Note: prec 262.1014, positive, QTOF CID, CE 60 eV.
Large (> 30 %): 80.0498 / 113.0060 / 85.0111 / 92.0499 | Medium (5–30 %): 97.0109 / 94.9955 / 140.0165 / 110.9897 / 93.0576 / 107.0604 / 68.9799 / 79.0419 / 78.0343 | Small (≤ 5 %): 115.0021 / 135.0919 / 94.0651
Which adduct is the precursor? [M+H]+
Which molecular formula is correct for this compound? C13H15N3OS
Proposed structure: CN(Cc1ccncc1)Cc1cc(C(N)=O)cs1
